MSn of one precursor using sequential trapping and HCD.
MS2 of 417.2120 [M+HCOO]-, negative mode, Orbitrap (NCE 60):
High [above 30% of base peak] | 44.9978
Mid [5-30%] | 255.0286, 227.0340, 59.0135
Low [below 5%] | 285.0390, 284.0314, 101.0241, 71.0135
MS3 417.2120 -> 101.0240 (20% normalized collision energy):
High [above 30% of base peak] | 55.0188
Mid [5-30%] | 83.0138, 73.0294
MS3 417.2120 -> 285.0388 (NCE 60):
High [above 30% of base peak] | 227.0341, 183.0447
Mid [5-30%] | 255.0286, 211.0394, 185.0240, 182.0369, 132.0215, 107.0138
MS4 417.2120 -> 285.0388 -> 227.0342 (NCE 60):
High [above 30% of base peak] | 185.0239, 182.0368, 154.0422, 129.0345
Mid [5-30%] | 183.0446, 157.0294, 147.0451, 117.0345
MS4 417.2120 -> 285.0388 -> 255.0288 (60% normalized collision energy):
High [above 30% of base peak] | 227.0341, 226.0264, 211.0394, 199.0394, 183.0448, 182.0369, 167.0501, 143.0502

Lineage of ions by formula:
C20H33O9- -(C16H28O6)-> C4H5O3-
- Neutral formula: C19H32O7
- Biosynthetic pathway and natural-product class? Terpenoids; Apocarotenoids; Megastigmanes
- So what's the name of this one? Megastigm-5-en-4-one 9-glucoside
- Inferred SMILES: CC1=C(CCC(C)OC2OC(CO)C(O)C(O)C2O)C(C)(C)CCC1=O
